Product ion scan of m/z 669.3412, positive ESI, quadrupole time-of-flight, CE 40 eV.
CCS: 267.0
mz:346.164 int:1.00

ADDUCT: [2M+Na]+
FORMULA: C18H21N5O
PRECURSOR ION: C36H42N10NaO2+
FRAGMENTS: 346.164 C18H21N5NaO+
